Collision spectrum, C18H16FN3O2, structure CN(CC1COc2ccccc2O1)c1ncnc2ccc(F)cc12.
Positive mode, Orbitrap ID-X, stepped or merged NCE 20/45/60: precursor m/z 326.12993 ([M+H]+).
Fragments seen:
over 30%: m/z 176.06197	218.10885	326.12996
5 to 30%: m/z 149.05085	177.08247	178.07759	190.07757
up to 5%: m/z 91.05411	121.02840	148.04304	187.06678	202.07742
